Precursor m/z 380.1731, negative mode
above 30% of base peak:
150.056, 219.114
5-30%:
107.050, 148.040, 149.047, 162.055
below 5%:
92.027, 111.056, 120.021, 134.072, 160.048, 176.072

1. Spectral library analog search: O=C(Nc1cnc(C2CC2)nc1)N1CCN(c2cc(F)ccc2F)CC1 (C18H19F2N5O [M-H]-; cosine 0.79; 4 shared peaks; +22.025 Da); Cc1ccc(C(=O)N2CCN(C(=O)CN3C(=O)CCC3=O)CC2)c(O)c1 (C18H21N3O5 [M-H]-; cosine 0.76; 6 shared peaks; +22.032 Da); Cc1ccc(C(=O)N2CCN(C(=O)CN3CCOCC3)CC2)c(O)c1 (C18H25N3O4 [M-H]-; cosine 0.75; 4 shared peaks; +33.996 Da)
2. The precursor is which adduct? [M-H]-
3. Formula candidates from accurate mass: C20H23N5O3 (+0.8 ppm), C15H32ClN5S2 (+4.2 ppm), C12H28ClN9OS (-5.8 ppm), C18H22F3N5O (+7.2 ppm), C15H21F2N9O (-8.8 ppm); 59 CHNOPSFCl formulas within 10 ppm
4. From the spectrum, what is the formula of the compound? C20H23N5O3
5. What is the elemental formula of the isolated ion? C20H22N5O3-
6. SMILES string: COc1ccc(C(=O)N2CCN(C(=O)Nc3cnc(C4CC4)nc3)CC2)cc1
7. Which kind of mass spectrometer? Bruker timsTOF Pro 2
8. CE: 40 eV
9. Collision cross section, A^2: 207.3
